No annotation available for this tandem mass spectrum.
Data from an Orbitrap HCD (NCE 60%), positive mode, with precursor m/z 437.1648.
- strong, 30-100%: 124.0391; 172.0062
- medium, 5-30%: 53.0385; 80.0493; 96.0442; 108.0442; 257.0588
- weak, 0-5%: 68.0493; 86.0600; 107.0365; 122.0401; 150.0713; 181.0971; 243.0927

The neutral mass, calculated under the [M+H]+ assumption, is 437.1648 - 1.0073 = 436.1575 Da.
Of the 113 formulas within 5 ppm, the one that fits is C20H25FN4O4S (-1.2 ppm, RDBE 10).
Fragment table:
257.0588 C10H13N2O4S+, loss of C10H13FN2
172.0062 C6H6NO3S+, loss of C14H20FN3O
108.0442 C6H6NO+, loss of C14H20FN3O3S
80.0493 C5H6N+, loss of C15H20FN3O4S
53.0385 C4H5+, loss of C16H21FN4O4S
Assign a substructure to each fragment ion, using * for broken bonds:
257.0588 *C(=O)c1cc(S(=O)(=O)N2CCOCC2)cn1C
172.0062 *C(=O)c1cc(S(*)(=O)=O)cn1C
108.0442 *C(=O)c1cc(*)cn1C
80.0493 *c1cc(*)n(C)c1
It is 4-({5-[4-(4-FLUOROPHENYL)PIPERAZINE-1-CARBONYL]-1-METHYL-1H-PYRROL-3-YL}SULFONYL)MORPHOLINE, C20H25FN4O4S; SMILES string Cn1cc(S(=O)(=O)N2CCOCC2)cc1C(=O)N1CCN(c2ccc(F)cc2)CC1.
